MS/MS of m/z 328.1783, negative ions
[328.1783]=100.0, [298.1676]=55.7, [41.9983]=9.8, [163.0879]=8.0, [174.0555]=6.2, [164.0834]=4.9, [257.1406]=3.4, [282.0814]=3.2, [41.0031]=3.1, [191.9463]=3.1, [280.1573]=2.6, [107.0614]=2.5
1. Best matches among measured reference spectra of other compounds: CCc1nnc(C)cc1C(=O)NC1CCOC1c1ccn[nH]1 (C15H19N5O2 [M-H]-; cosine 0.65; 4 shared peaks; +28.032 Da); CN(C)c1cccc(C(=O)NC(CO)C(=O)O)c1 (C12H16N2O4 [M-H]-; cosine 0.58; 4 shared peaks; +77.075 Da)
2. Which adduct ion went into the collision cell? [M-H]-
3. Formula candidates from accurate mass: C17H23N5O2 (+1.2 ppm), C11H29Cl2N7 (-1.7 ppm), C13H28FNO7 (+1.8 ppm); 12 CHNOPSFCl formulas within 5 ppm
4. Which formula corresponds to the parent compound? C17H23N5O2
5. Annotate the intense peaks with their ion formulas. 298.1676 C16H20N5O-, 257.1406 C14H17N4O-, 174.0555 C10H8NO2-, 164.0834 C8H10N3O-, 163.0879 C9H11N2O-, 41.9983 CNO-, 41.0031 C2HO-
6. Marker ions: 41.9983 = cyanate
7. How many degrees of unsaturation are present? 9
8. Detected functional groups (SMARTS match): amide, pyridine, pyrazole
9. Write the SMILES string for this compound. Cc1c(C2OCCC2NC(=O)c2ccnc(N(C)C)c2)cnn1C
10. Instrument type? Orbitrap ID-X, MSn scans merged into one pseudo-MS2
11. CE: NCE 20/30/40/45/60 merged
